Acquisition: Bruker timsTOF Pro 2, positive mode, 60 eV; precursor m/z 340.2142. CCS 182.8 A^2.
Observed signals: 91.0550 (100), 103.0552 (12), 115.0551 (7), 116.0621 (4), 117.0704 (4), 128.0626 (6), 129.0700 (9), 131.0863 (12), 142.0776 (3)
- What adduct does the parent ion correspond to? [M+H]+
- Monoisotopic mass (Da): 339.2059
- Formula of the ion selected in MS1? C19H26N5O+
- Key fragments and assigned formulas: 131.0863 C10H11+, 129.0700 C10H9+, 128.0626 C10H8+, 117.0704 C9H9+, 116.0621 C9H8+, 115.0551 C9H7+, 103.0552 C8H7+, 91.0550 C7H7+
- What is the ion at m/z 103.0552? C8H7+
- Mass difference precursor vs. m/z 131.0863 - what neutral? C9H15N5O
- What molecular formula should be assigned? C19H25N5O
- Double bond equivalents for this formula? 10
- Functional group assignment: amide; benzene ring
- Translate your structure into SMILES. O=C(Cn1nnnc1C1CCCC1)NCC1(c2ccccc2)CCC1
